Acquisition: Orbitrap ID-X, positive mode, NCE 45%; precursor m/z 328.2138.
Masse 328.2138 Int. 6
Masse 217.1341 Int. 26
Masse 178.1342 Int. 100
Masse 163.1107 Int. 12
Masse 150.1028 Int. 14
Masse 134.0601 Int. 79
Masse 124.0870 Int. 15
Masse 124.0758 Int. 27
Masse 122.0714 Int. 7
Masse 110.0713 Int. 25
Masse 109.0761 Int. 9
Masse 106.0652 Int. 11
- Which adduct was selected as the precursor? [M+H]+
- Formula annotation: C18H25N5O
- DBE: 9
- SMILES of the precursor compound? CCc1cncc(C(=O)NC2CCCN(c3cc(C)nn3C)C2)c1
